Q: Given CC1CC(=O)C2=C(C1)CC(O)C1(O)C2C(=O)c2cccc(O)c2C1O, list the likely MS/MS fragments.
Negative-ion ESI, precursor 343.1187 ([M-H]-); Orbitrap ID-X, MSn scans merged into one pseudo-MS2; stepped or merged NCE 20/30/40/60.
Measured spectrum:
65.0395/14 C5H5-,
92.0267/9 C6H4O-,
93.0345/100 C6H5O-,
121.0294/67 C7H5O2-,
133.0295/7 C8H5O2-,
149.0243/33 C8H5O3-,
159.0451/4 C10H7O2-,
175.0762/38 C11H11O2-,
239.0704/6 C15H11O3-,
263.1064/5 C18H15O2-,
266.0571/4 C16H10O4-,
281.0804/18 C17H13O4-,
297.1116/5 C18H17O4-,
307.0958/10 C19H15O4-,
325.1062/12 C19H17O5-,
343.1161/4 C19H19O6-
